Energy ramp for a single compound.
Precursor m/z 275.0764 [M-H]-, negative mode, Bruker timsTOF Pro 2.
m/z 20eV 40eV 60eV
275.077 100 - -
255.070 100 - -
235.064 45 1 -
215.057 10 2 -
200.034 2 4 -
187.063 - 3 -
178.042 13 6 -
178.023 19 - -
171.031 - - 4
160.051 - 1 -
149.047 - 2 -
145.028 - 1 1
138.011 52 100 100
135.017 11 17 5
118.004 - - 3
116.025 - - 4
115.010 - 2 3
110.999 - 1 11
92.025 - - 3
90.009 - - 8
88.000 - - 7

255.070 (C10H9F2N4O2-) is most intense at low collision energy but is overtaken by 138.011 (C5HFN3O-) at high collision energy.
1. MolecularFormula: C10H11F3N4O2
2. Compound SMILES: CN1CC(NC(=O)c2nc[nH]c2C(F)(F)F)CC1=O
